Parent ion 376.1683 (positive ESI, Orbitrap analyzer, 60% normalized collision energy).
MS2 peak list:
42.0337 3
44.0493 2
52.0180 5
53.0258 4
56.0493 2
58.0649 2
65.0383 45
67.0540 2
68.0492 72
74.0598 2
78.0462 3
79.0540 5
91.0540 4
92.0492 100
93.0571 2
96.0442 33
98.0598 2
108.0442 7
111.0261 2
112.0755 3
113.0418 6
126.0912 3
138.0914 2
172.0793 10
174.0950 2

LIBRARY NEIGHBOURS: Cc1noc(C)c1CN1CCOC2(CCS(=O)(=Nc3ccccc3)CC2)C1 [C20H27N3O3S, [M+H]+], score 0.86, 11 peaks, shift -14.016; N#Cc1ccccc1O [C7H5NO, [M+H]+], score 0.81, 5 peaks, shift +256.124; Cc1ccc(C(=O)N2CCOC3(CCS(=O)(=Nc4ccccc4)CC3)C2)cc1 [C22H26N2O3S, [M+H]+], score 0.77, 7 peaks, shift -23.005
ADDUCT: [M+H]+
CANDIDATE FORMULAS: C16H29ClF3NOS (-0.1 ppm), C19H25N3O3S (-1.7 ppm), C10H27FN7O3PS (-2.0 ppm), C12H22FN9O2S (+2.4 ppm), C14H28F2NO6P (-3.2 ppm); 43 CHNOPSFCl formulas within 5 ppm
FORMULA: C19H25N3O3S
SMILES: Cc1nocc1CN1CCOC2(CCS(=O)(=Nc3ccccc3)CC2)C1
